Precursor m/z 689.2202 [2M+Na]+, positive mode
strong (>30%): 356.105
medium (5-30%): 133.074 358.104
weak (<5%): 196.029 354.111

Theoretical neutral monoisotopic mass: 333.1147
Formula: C16H19N3O3S
Which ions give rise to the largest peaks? 133.074 C6H10N2Na+
Unsaturation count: 9
Annotation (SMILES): C#CCOc1ccc(N(C)S(=O)(=O)c2cn(C(C)C)cn2)cc1
Instrument: Bruker timsTOF Pro 2
Collision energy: 40 eV
Collision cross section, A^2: 248.7
